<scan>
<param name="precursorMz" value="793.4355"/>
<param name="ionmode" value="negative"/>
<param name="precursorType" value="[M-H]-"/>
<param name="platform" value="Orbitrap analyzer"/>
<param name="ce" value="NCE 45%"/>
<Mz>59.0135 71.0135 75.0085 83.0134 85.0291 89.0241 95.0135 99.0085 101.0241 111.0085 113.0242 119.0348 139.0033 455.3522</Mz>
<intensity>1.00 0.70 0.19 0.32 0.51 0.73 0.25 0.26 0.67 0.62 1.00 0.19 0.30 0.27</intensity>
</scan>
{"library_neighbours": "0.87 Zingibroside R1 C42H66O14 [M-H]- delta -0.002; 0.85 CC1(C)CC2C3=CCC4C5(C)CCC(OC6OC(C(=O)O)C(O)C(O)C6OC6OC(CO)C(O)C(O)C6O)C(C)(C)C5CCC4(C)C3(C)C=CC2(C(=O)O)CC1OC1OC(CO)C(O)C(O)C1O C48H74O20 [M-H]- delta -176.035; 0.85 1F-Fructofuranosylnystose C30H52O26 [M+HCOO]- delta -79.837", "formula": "C42H66O14", "diagnostic_ions": "113.0242 = hexuronic-acid or hexose ring fragment, 59.0135 = acetate or sugar cross-ring ion", "class": "Terpene glycosides", "np_class": "Terpenoids > Triterpenoids", "name": "Calenduloside G", "smiles": "CC1(C)CCC2(C(=O)O)CCC3(C)C(=CCC4C5(C)CCC(OC6OC(C(=O)O)C(O)C(OC7OC(CO)C(O)C(O)C7O)C6O)C(C)(C)C5CCC43C)C2C1", "reported_from": "Aralia elata, Aralia armata"}
